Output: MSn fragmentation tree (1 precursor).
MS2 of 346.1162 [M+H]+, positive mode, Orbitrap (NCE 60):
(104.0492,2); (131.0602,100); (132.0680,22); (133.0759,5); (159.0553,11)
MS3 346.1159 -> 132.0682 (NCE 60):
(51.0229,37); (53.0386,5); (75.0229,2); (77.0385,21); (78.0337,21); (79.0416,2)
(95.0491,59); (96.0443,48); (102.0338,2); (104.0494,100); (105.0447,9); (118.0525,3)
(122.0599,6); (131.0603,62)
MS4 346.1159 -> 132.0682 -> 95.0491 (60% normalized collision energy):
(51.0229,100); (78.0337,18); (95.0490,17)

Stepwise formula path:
C18H15F3N3O+ -(C10H7F3NO)-> C8H8N2+
{"formula": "C18H14F3N3O", "smiles": "O=C(Cc1c[nH]c2ncccc12)N1CCc2c1cccc2C(F)(F)F"}
